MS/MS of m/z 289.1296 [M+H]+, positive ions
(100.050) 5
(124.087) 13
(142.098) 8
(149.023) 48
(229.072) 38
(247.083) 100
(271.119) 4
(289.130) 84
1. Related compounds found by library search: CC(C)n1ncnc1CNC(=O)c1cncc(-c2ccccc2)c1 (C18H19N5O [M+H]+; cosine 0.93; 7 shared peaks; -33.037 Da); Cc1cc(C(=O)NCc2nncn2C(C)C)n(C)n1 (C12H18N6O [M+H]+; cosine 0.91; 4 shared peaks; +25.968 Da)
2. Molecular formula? C14H16N4O3
3. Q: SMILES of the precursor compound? O=C(O)c1cccc(C(=O)NCc2ncnn2C(C)C)c1
4. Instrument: Orbitrap ID-X
5. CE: 20% (normalized)
